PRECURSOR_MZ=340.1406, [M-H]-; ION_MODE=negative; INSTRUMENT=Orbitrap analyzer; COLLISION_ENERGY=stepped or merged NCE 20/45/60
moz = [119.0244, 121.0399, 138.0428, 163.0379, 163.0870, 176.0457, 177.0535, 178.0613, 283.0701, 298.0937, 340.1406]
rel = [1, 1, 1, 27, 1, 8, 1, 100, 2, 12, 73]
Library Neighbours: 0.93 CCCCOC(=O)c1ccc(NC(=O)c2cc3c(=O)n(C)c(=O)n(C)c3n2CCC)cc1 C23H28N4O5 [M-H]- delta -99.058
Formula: C17H19N5O3
Precursor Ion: C17H18N5O3-
Neutral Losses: C3H6 (propene) to 298.0937
Groups: amide, pyridine, pyrimidine
Name: 1,3-dimethyl-2,4-dioxo-7-propyl-N-(pyridin-3-yl)-2,3,4,7-tetrahydro-1H-pyrrolo[2,3-d]pyrimidine-6-carboxamide
Smiles: CCCn1c(C(=O)Nc2cccnc2)cc2c(=O)n(C)c(=O)n(C)c21
